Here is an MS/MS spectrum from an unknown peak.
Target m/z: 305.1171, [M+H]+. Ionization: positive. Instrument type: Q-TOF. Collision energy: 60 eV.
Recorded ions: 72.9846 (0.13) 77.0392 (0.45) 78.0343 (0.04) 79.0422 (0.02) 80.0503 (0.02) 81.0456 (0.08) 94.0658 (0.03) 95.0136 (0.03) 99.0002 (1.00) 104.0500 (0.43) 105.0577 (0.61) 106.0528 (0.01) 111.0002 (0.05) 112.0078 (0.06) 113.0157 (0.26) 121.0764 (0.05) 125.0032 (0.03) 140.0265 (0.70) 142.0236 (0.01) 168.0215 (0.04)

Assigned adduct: [M+H]+. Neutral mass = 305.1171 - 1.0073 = 304.1098 Da.
Mass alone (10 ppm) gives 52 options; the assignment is C15H17ClN4O, error +2.4 ppm, RDBE 9.
Major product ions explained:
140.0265 C7H7ClN+, loss of C8H11N3O
121.0764 C7H9N2+, loss of C8H9ClN2O
113.0157 C6H6Cl+, loss of C9H12N4O
112.0078 C6H5Cl+, loss of C9H13N4O
111.0002 C6H4Cl+, loss of C9H14N4O
105.0577 C7H7N+, loss of C8H11ClN3O
104.0500 C7H6N+, loss of C8H12ClN3O
81.0456 C4H5N2+, loss of C11H13ClN2O
77.0392 C6H5+, loss of C9H13ClN4O; phenyl
Fragment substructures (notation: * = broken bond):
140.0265 *c1cc(NC)ccc1Cl
121.0764 *CCCC(*)c1ccn[nH]1
113.0157 *c1ccc(Cl)c(*)c1
112.0078 *c1ccc(Cl)c(*)c1
Candidate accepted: N(C)c1ccc(Cl)c(C(=O)N2CCCC2c2ccn[nH]2)c1, C15H17ClN4O.
Why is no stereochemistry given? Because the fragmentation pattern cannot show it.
